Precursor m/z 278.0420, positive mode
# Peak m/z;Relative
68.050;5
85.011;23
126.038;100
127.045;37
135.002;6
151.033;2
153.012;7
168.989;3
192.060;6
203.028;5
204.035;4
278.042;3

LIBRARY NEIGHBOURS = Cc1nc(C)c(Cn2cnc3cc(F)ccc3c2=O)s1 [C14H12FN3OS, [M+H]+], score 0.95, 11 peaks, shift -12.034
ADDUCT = [M+H]+
FORMULA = C12H11N3OS2
SMILES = Cc1nc(C)c(Cn2cnc3sccc3c2=O)s1
INSTRUMENT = Bruker timsTOF Pro 2
COLLISION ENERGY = 40 eV
CCS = 162.9
